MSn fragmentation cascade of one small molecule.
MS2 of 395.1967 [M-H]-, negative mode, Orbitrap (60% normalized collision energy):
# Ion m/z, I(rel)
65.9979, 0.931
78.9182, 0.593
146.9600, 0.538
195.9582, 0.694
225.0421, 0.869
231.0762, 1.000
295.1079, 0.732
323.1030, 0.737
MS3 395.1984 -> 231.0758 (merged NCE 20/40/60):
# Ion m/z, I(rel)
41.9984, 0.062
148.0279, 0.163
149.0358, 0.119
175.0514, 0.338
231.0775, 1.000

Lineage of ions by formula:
C23H27N2O4- -(C11H16O)-> C12H11N2O3-
{"formula": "C23H28N2O4", "smiles": "CCCCOc1ccc(C(=O)Nc2ccc(OC)c(N3CCCCC3=O)c2)cc1"}
